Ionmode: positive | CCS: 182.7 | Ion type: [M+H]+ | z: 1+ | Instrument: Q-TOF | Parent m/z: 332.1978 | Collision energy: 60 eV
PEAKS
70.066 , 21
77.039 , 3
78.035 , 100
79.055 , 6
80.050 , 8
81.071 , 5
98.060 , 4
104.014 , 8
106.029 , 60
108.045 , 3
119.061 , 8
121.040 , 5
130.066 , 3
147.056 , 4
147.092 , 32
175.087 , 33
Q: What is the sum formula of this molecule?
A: C18H25N3O3
Q: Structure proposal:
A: COC1(C)CCN(C(=O)c2cccc(C(=O)N3CCCC3)n2)CC1
Q: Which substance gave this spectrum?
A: 2-(4-methoxy-4-methylpiperidine-1-carbonyl)-6-(pyrrolidine-1-carbonyl)pyridine
